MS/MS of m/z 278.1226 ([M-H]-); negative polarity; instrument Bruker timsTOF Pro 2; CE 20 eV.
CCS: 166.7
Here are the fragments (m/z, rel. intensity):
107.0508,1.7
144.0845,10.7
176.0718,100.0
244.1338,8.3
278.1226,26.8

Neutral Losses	H2S (hydrogen sulfide) to 244.1338
Formula	C15H21NO2S
Smiles	Cc1ccc(O)c(C(=O)N2CCSC(C)(C)CC2)c1
